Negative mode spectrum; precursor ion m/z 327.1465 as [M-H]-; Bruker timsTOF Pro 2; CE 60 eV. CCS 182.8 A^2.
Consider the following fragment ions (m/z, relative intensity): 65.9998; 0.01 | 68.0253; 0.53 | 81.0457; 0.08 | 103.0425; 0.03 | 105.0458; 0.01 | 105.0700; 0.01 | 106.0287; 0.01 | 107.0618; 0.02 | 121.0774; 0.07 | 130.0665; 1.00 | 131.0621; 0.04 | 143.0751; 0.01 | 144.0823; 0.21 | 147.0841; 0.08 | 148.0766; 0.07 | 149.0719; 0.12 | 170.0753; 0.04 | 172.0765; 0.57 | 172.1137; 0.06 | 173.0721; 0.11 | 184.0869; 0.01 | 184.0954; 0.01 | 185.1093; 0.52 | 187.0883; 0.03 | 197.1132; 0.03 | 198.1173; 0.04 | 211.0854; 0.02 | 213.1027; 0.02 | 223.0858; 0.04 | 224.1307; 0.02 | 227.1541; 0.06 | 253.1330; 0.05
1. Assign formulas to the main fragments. 172.0765 C11H10NO-; 130.0665 C9H8N-; 68.0253 C2H2N3-
2. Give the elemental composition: C17H20N4O3
3. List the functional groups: carboxylic acid; amide; benzene ring
4. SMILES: Cc1cc(C)cc(C(=O)NC2CC(C(=O)O)CC2n2ccnn2)c1
